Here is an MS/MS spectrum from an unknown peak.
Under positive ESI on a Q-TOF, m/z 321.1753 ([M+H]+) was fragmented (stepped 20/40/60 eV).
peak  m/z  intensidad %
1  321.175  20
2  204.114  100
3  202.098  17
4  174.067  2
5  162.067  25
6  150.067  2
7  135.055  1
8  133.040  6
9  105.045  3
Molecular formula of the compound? C16H24N4OS. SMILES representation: Cc1nc(N2CCCC2)ccc1NC(=O)N(C)C1CCSC1.
